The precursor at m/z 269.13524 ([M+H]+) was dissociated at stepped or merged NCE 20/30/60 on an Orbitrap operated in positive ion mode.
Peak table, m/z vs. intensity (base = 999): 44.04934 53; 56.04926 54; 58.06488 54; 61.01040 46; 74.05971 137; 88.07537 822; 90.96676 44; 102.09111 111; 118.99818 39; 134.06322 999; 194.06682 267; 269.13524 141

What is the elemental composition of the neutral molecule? C10H24N2O2S2
Structure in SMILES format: CN(CCO)CCSSCCN(C)CCO
